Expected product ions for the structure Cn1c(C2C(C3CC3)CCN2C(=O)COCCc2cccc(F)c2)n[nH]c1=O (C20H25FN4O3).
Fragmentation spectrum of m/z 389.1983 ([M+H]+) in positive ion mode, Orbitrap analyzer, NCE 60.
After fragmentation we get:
79.055:7%
81.070:7%
93.070:6%
95.049:7%
100.051:8%
103.055:77%
110.097:19%
112.051:26%
123.061:100%
124.113:5%
164.083:6%
180.114:5%
192.114:8%
